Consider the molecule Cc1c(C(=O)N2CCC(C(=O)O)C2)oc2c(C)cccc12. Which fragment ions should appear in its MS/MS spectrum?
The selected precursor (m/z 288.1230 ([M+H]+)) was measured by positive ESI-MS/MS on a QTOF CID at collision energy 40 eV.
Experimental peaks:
#m/z abundance annotation
173.0605 1.00 C11H9O2+
117.0707 0.15 C9H9+
115.0552 0.13 C9H7+
91.0552 0.04
145.0655 0.02 C10H9O+
CCS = 166.6
